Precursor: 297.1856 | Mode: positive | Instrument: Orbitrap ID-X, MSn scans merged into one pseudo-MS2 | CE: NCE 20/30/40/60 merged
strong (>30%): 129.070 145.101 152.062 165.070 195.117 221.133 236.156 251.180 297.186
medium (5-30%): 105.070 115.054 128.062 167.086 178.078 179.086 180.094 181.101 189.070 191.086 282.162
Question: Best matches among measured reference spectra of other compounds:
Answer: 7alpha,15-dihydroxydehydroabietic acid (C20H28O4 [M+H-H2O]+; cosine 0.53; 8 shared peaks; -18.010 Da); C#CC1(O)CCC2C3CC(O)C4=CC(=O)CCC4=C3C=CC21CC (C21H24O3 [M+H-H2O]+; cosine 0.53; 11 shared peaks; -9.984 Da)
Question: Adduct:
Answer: [M+H-2H2O]+
Question: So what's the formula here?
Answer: C20H28O4
